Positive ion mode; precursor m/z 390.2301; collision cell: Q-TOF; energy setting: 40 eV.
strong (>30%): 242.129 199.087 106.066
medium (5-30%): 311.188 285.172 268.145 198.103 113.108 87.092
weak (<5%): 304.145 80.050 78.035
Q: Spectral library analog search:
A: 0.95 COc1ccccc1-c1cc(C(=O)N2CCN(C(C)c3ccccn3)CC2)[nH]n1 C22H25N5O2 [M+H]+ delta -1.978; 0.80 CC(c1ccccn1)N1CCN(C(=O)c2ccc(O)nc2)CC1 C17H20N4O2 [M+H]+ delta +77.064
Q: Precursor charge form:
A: [M+H]+
Q: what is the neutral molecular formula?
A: C23H27N5O
Q: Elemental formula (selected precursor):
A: C23H28N5O+
Q: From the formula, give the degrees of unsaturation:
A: 13
Q: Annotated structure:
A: Cc1ccc(-c2cc(C(=O)N3CCN(C(C)c4ccccn4)CC3)[nH]n2)cc1C
